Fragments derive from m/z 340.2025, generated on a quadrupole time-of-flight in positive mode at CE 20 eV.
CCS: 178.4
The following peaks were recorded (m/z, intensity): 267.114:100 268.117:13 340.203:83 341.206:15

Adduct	[M+H]+
Neutral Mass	339.1947
Precursor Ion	C20H26N3O2+
Fragments	267.114 C16H15N2O2+
Formula	C20H25N3O2
Rdbe	10
Groups	amide; benzene ring; pyridine
Smiles	Cc1ccc(CC(=O)Nc2ccc(C)c(C(=O)N(C)C(C)C)c2)cn1
